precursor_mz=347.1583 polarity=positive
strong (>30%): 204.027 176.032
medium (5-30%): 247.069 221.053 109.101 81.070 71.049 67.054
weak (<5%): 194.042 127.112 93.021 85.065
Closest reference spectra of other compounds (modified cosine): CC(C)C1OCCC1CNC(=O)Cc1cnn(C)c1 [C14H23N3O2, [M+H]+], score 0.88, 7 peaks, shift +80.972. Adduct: [M+H]+. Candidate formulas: C13H22F4N2O4 (-1.6 ppm), C16H21F3N2O3 (+1.7 ppm), C12H20F2N8S (+3.0 ppm), C12H28FN2O4PS (+5.4 ppm), C14H20F6N2O (+8.8 ppm); 65 CHNOPSFCl formulas within 10 ppm. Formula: C16H21F3N2O3. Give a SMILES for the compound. CC(CCC1CCCO1)NC(=O)c1cccc(OCC(F)(F)F)n1. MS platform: Bruker timsTOF Pro 2. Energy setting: 40 eV. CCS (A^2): 176.1.
